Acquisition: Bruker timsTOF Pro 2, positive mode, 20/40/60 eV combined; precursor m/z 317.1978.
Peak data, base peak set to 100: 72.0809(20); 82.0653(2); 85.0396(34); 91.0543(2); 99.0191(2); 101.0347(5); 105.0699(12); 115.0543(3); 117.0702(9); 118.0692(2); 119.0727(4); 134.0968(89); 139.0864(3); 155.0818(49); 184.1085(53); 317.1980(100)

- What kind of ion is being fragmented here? [M+H]+
- Monoisotopic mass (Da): 316.1899
- Elemental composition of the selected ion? C17H25N4O2+
- Label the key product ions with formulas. 184.1085 C8H14N3O2+, 155.0818 C7H11N2O2+, 134.0968 C9H12N+
- Peak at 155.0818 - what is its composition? C7H11N2O2+
- What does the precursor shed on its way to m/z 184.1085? C9H11N
- Notable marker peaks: 91.0543 = benzyl/tropylium
- Suggest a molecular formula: C17H24N4O2
- Calculate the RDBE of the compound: 8
- Can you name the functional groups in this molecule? amide; tertiary amine; urea; benzene ring
- What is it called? N-[2-methyl-2-(1,2,3,4-tetrahydroisoquinolin-2-yl)propyl]-2-oxoimidazolidine-4-carboxamide
- Putative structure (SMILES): CC(C)(CNC(=O)C1CNC(=O)N1)N1CCc2ccccc2C1
